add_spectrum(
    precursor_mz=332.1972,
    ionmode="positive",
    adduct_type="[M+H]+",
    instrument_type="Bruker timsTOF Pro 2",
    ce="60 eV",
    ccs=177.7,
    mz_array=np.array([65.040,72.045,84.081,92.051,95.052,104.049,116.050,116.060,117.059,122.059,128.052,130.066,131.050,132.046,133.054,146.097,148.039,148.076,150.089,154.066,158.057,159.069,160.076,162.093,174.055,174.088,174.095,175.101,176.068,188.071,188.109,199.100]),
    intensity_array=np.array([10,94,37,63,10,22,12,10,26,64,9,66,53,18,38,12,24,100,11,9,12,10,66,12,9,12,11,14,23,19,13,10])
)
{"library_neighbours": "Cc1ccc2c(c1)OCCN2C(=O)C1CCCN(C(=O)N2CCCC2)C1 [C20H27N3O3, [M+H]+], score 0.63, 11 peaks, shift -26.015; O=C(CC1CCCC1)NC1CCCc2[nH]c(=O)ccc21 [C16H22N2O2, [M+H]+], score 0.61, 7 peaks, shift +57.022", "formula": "C18H25N3O3", "fragments": "160.076 C10H10NO+; 148.076 C9H10NO+; 130.066 C9H8N+; 122.059 C7H8NO+; 72.045 C3H6NO+", "diagnostic_ions": "84.081 = tetrahydropyridinium (piperidine type)", "smiles": "CN(C)C(=O)N1CCC(C(=O)N2CCCc3cccc(O)c32)CC1"}
